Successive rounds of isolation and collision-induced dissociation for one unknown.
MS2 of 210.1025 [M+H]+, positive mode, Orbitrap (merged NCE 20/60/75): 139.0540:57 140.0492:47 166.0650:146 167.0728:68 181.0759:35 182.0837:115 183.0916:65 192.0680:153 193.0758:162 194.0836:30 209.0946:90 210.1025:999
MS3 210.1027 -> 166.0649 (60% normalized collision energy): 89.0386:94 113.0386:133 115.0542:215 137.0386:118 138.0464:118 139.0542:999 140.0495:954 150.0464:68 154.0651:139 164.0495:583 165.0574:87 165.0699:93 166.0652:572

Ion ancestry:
C13H12N3+ -(CH4N2)-> C12H8N+
{"formula": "C13H11N3", "smiles": "c1cc2cc3ccc(N)cc3nc2cc1N", "name": "Proflavine"}
